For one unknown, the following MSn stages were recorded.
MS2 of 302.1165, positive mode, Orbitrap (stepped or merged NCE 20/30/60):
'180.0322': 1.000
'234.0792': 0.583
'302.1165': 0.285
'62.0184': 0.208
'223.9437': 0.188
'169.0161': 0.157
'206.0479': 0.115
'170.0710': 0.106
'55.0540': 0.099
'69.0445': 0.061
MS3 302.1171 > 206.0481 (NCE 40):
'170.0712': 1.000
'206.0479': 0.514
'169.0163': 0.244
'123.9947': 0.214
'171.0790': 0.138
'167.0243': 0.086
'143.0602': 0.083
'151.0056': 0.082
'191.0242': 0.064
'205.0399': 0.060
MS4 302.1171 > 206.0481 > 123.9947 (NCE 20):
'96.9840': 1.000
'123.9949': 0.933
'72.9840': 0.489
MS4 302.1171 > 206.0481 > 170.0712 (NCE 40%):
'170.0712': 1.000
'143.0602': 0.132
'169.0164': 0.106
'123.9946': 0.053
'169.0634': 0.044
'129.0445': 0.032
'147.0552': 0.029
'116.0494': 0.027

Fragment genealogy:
C15H17ClN5+ -(C5H8N2)-> C10H9ClN3+ -(C4H6N2)-> C6H3ClN+
C15H17ClN5+ -(C5H8N2)-> C10H9ClN3+ -(ClH)-> C10H8N3+
What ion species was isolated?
[M+H]+
Elemental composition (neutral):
C15H16ClN5
Assigned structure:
Cc1nc(N2CCC(n3ccnc3)CC2)c(Cl)cc1C#N
Common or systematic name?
5-chloro-6-[4-(1H-imidazol-1-yl)piperidin-1-yl]-2-methylpyridine-3-carbonitrile
